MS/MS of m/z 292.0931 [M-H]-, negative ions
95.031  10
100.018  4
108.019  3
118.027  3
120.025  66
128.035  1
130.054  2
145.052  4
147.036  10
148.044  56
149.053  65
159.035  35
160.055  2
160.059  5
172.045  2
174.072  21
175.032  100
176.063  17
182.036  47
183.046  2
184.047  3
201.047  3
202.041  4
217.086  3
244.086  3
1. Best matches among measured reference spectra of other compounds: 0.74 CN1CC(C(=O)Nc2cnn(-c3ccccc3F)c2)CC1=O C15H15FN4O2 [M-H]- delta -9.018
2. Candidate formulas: C14H16FN3OS (+1.9 ppm), C8H16ClF4N5 (-9.1 ppm), C14H13F2N3O2 (+9.5 ppm); 35 CHNOPSFCl formulas within 10 ppm
3. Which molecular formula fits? C14H16FN3OS
4. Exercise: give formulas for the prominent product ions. 182.036 C10H4N3O-, 176.063 C9H7FN3-, 159.035 C9H4FN2-
5. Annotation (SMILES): C(C)(CC(=O)Nc1cnn(-c2ccccc2F)c1)SC
6. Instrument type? Bruker timsTOF Pro 2
7. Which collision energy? 40 eV
8. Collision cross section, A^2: 172.4
